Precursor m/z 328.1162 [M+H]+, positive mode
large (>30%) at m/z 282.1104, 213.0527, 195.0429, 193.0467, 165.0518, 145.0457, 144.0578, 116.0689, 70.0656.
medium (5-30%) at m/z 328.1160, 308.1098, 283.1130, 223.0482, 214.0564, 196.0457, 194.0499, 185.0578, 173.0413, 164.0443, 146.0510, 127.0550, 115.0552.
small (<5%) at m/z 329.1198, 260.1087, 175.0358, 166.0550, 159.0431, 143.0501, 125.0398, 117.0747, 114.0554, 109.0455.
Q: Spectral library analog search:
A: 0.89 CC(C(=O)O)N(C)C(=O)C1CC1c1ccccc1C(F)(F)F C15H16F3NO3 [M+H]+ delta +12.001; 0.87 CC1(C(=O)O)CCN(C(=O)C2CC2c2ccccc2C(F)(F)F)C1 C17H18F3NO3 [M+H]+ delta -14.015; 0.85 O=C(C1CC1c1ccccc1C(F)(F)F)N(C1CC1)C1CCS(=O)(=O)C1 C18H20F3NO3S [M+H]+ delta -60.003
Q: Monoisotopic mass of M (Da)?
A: 327.1082
Q: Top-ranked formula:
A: C16H16F3NO3
Q: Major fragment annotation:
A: 308.1098 C16H16F2NO3+, 282.1104 C15H15F3NO+, 260.1087 C15H15FNO2+, 213.0527 C11H8F3O+, 185.0578 C10H8F3+, 116.0689 C5H10NO2+, 114.0554 C5H8NO2+, 70.0656 C4H8N+
Q: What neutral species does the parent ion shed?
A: FH (hydrogen fluoride) to 308.1098; CH2O2 (formic acid (or H2O + CO)) to 282.1104
Q: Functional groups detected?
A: carboxylic acid, amide, benzene ring, pyrrolidine, trifluoromethyl
Q: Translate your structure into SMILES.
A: O=C(O)C1CCCN1C(=O)C1CC1c1ccccc1C(F)(F)F
Q: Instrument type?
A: Bruker timsTOF Pro 2
Q: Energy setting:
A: stepped 20/40/60 eV
Q: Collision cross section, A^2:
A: 166.3
